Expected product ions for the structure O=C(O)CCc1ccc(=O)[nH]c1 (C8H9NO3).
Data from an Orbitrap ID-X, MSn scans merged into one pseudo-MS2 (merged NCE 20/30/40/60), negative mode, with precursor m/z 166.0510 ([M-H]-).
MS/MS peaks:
40.019 24
41.003 54
41.998 170
94.030 999
107.037 119
120.045 292
122.061 506
148.040 24
166.051 118
